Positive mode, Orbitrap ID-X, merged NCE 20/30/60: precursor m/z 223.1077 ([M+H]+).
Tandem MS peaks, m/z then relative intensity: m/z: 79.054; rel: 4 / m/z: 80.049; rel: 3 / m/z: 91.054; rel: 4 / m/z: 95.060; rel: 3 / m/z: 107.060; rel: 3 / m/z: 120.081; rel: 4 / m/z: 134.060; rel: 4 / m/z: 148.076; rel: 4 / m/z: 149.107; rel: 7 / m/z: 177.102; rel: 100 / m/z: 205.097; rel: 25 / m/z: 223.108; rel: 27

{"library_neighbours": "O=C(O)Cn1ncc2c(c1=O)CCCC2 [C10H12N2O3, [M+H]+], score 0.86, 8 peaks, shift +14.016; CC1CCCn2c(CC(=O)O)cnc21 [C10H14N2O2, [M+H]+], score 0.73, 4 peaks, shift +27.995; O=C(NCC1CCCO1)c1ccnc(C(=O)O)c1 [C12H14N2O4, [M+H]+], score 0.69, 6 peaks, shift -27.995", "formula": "C11H14N2O3", "smiles": "O=C(O)Cn1nc2c(cc1=O)CCCCC2"}
